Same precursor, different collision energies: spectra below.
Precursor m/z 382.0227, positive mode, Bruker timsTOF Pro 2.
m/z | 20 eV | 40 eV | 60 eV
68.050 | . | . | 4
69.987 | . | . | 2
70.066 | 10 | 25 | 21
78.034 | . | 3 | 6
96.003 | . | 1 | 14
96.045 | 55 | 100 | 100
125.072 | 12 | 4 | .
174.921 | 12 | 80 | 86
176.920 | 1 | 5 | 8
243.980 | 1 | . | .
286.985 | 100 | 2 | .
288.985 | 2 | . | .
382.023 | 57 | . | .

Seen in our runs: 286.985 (C10H12BrN2OS+) tops the low-energy scan, 96.045 (C5H6NO+) tops the high-energy scan.
1. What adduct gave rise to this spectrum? [M+H]+
2. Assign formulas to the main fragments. 286.985 C10H12BrN2OS+; 174.921 C5H4BrS+; 125.072 C6H9N2O+; 96.045 C5H6NO+; 96.003 C5H4S+; 70.066 C4H8N+
3. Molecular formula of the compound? C15H16BrN3O2S
4. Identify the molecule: (3R)-N-[(4-bromothiophen-2-yl)methyl]-3-(pyridin-4-yloxy)pyrrolidine-1-carboxamide
5. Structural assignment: O=C(NCc1cc(Br)cs1)N1CCC(Oc2ccncc2)C1
